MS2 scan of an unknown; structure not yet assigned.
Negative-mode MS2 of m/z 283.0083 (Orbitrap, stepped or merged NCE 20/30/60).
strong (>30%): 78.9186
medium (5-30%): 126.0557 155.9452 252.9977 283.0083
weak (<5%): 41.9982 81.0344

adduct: [M-H]-
formula: C11H13BrN2O2
smiles: O=C(NC1(CCO)CC1)c1ccncc1Br
